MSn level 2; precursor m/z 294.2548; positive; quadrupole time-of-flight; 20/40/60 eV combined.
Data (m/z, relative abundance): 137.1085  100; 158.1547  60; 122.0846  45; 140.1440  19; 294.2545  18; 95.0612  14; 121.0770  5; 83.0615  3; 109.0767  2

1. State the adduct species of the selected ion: [M+H]+
2. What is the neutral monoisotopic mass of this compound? 293.2467
3. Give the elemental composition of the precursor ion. C17H32N3O+
4. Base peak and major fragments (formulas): 158.1547 C9H20NO+, 140.1440 C9H18N+, 137.1085 C8H13N2+, 122.0846 C7H10N2+, 121.0770 C7H9N2+
5. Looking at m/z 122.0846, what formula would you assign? C7H10N2+
6. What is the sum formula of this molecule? C17H31N3O
7. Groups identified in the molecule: alcohol, tertiary amine, piperidine, pyrazole
8. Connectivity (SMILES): CC(C)(C)c1n[nH]cc1CN1CCC(C(C)(C)C)C(O)C1
